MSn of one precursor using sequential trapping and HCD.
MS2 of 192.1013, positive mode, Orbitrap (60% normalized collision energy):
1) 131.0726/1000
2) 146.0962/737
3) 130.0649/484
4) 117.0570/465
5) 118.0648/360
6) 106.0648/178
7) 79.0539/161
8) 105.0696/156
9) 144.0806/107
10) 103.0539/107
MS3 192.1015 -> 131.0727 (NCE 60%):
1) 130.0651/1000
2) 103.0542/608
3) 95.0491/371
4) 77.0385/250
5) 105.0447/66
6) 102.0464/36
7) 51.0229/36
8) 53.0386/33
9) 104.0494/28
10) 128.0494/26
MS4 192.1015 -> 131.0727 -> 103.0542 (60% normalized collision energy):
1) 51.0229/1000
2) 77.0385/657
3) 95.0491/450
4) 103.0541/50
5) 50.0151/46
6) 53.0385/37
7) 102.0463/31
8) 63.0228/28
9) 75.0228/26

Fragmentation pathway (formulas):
C11H14NO2+ -(C2H5O2)-> C9H9N+ -(CH2N)-> C8H7+
- Ion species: [M+H]+
- What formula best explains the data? C11H13NO2
- What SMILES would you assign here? c1ccc2c(c1)NC(C)CC2C(=O)O
